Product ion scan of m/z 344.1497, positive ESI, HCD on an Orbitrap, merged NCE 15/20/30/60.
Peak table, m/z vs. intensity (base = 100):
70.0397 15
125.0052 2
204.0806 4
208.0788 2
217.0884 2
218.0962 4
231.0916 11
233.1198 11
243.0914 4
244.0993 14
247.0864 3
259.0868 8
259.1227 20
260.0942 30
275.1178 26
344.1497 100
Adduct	[M+H]+
Formula	C20H17N5O
Smiles	CCc1ccc(-c2cc(C(=O)Nn3cnnc3)c3ccccc3n2)cc1
